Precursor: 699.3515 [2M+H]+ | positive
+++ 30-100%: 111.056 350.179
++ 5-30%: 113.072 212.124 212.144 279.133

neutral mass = 349.1714
formula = C17H21F2N5O
fragments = 212.124 C12H16F2N+
smiles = n1nc(C(=O)N2CCCC2(C)Cc2ccc(F)c(F)c2)cn1CCN
instrument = Bruker timsTOF Pro 2
collision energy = 40 eV
ccs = 252.8
